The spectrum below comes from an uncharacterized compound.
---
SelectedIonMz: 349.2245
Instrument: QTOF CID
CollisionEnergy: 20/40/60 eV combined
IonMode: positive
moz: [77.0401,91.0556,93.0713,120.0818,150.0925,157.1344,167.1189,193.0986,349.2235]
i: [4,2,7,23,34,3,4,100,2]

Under [M+H]+, neutral M equals 349.2245 - 1.0073 = 348.2172 Da.
10 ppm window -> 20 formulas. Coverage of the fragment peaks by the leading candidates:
C11H28N10OS +1.1 ppm, 100%
C18H28N4O3 +3.1 ppm, 100%
C13H26F2N8O -7.3 ppm, 100%
C15H30ClFN6 -9.3 ppm, 83%
Tied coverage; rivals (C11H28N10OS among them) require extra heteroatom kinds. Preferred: C18H28N4O3, +3.1 ppm, RDBE 7.
Peak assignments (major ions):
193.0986 C10H13N2O2+, loss of C8H16N2O
167.1189 C9H15N2O+, loss of C9H14N2O2
157.1344 C8H17N2O+, loss of C10H12N2O2
150.0925 C9H12NO+, loss of C9H17N3O2
120.0818 C8H10N+, loss of C10H19N3O3
Answer: C18H28N4O3, COc1c(C)cnc(CNC(=O)NCCC(=O)NC2CCCC2)c1C
Isomers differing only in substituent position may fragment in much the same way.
